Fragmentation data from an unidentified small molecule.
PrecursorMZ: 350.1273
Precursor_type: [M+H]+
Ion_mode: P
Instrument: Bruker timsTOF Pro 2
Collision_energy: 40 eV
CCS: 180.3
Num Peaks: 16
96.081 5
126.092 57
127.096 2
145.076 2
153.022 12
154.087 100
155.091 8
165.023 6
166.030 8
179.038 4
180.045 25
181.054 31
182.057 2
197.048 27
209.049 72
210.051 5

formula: C17H20ClN3O3
groups: carboxylic acid, alcohol, tertiary amine, benzene ring, pyrrolidine, imidazole, aryl chloride
smiles: C(=O)(O)C1C2CCC2CN1Cc1nc2cc(Cl)ccc2n1CCO
